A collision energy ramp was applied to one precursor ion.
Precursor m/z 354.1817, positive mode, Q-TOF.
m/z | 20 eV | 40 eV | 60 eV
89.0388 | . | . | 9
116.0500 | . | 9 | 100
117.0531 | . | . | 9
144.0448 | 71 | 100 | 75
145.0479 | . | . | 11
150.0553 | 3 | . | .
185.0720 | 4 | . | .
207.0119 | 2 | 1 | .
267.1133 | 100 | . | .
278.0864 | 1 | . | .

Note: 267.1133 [C16H15N2O2+] is the top peak at low CE, replaced by 116.0500 [C8H6N+] once the energy is high.
1. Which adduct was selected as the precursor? [M+H]+
2. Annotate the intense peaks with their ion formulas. 267.1133 C16H15N2O2+, 144.0448 C9H6NO+, 116.0500 C8H6N+
3. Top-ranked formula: C20H23N3O3
4. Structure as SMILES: Cc1ccc(C(CNC(=O)c2ccc3cc[nH]c3c2)N2CCOCC2)o1
